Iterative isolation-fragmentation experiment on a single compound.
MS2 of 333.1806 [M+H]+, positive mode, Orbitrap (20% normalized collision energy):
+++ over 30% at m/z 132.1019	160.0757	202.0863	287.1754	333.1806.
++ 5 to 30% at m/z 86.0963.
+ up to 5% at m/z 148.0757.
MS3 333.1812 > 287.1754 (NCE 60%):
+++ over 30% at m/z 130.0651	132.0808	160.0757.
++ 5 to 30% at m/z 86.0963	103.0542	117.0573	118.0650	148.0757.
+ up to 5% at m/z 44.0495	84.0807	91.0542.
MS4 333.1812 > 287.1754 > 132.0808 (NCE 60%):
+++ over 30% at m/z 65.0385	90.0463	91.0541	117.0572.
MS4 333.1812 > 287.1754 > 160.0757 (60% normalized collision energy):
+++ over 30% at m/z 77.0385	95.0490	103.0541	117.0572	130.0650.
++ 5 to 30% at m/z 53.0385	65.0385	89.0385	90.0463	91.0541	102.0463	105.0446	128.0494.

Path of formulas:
C18H25N2O4+ -(CH2O2)-> C17H23N2O2+ -(C8H13NO2)-> C9H10N+
C18H25N2O4+ -(CH2O2)-> C17H23N2O2+ -(C7H13NO)-> C10H10NO+
FORMULA	C18H24N2O4
SMILES	COc1cccc2ccn(CCC(=O)NC(CC(C)C)C(=O)O)c12
